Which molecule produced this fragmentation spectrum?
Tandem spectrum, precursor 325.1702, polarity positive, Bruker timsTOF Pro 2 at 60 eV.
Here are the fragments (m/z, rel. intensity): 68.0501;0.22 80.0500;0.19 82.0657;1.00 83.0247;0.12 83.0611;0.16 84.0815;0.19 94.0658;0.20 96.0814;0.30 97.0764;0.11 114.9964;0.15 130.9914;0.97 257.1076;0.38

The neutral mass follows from [M+H]+ as 325.1702 - 1.0073 = 324.1629 Da.
Within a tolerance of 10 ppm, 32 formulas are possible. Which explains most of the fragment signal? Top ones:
C12H25FN4O3S -0.7 ppm, 90%
C15H21F5N2 +1.3 ppm, 93%
C15H24N4O2S +2.9 ppm, 100%
C13H26FN2O4P +4.6 ppm, 100%
Equal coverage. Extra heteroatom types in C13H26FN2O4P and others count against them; C15H24N4O2S stands (+2.9 ppm, RDBE 6).
Taking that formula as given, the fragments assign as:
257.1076 C10H17N4O2S+, loss of C5H8
130.9914 C3H3N2O2S+, loss of C12H22N2
96.0814 C6H10N+, loss of C9H15N3O2S
82.0657 C5H8N+, loss of C10H17N3O2S
68.0501 C4H6N+, loss of C11H19N3O2S
Bond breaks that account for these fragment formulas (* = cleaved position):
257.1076 *n1cc(S(=O)(=O)N2C3CCC2CN(C)C3)cn1
130.9914 *n1cc(S(*)(=O)=O)cn1
The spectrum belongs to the C15H24N4O2S compound CN1CC2CCC(C1)N2S(=O)(=O)c1cnn(C2CCCC2)c1.
